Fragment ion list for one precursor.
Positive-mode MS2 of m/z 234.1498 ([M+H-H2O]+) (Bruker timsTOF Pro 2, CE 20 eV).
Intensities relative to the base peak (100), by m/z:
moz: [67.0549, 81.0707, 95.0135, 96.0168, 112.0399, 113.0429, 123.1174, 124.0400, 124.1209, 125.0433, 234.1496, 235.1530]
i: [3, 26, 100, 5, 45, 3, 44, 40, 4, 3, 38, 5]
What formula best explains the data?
C14H21NO3
Propose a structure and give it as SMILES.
CC(O)(CNC(=O)c1ccoc1)C1CCCCC1
